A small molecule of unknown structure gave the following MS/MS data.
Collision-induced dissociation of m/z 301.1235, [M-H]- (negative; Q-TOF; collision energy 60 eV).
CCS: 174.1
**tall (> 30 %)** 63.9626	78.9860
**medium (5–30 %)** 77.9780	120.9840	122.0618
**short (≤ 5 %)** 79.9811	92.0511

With [M-H]- as the ion type, we get M = 301.1235 + 1.0073 = 302.1308.
Mass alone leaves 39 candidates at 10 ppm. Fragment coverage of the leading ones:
C10H23FN2O5S -1.3 ppm, 99%
C13H22N2O4S +2.5 ppm, 100%
C8H23ClN6O2S +5.3 ppm, 84%
C12H25F2O2PS +8.9 ppm, 84%
C8H20F2N6O2S -9.5 ppm, 99%
With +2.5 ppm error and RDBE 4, C13H22N2O4S fits the fragments better than the alternatives.
MS2 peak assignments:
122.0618 C7H8NO-, loss of C6H13NO3S
120.9840 C2H3NO3S-, loss of C11H18NO
78.9860 CH3O2S-, loss of C12H18N2O2
77.9780 CH2O2S-, loss of C12H19N2O2
63.9626 O2S-, loss of C13H21N2O2
Annotated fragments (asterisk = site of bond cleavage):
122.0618 *C1CC(=O)N(C2CC2)C1
120.9840 *NC(=O)CS(*)(=O)=O
78.9860 *CS(*)(=O)=O
77.9780 *CS(*)(=O)=O
This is N-(1-cyclopropyl-5-oxopyrrolidin-3-yl)-2-(2-methylpropane-2-sulfonyl)acetamide (C13H22N2O4S): CC(C)(C)S(=O)(=O)CC(=O)NC1CC(=O)N(C2CC2)C1
